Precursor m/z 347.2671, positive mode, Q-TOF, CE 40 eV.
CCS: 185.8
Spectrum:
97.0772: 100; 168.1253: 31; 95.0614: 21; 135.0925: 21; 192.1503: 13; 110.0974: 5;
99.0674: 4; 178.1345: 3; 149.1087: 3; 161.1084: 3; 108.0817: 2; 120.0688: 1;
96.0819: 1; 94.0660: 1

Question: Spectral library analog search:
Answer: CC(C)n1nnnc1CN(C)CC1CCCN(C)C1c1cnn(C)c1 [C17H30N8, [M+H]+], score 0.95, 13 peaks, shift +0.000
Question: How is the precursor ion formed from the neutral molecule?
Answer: [M+H]+
Question: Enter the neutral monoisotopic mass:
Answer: 346.2593
Question: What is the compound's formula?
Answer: C17H30N8
Question: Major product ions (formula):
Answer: 192.1503 C11H18N3+, 168.1253 C7H14N5+, 135.0925 C8H11N2+, 97.0772 C5H9N2+, 95.0614 C5H7N2+
Question: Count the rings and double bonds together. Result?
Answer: 7
Question: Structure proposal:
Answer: CCCn1nnnc1CN(C)CC1CCCN(C)C1c1cnn(C)c1
